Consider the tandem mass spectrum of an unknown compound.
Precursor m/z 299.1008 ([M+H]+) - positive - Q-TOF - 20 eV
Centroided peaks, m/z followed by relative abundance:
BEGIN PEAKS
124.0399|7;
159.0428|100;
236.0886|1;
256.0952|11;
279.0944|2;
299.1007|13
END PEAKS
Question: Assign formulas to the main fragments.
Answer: 159.0428 C8H6F3+; 124.0399 C6H6NO2+
Question: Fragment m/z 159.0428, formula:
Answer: C8H6F3+
Question: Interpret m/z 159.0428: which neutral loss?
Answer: C6H8N2O2
Question: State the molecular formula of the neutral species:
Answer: C14H13F3N2O2
Question: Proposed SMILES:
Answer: FC(F)(F)c1cccc(CNC(=O)c2coc(CC)n2)c1
Question: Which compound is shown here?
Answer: 2-ethyl-N-{[3-(trifluoromethyl)phenyl]methyl}-1,3-oxazole-4-carboxamide
